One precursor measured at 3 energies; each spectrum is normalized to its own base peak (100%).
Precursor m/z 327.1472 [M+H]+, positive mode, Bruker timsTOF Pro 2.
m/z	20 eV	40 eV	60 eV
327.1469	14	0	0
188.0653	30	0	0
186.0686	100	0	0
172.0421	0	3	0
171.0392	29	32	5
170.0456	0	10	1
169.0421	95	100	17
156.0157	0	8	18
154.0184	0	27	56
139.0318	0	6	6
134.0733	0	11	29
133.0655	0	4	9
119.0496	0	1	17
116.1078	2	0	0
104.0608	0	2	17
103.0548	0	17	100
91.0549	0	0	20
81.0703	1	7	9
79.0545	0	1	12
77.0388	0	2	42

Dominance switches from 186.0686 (C9H13ClNO+) to 103.0548 (C8H7+) across the collision energy range.
FRAGMENTS: 186.0686 C9H13ClNO+; 169.0421 C9H10ClO+; 154.0184 C8H7ClO+; 119.0496 C8H7O+; 103.0548 C8H7+; 91.0549 C7H7+; 79.0545 C6H7+; 77.0388 C6H5+
FORMULA: C16H23ClN2O3
SMILES: COc1ccc(Cl)cc1CCNC(=O)NC1CCC(O)CC1
NAME: 3-[2-(5-chloro-2-methoxyphenyl)ethyl]-1-(4-hydroxycyclohexyl)urea
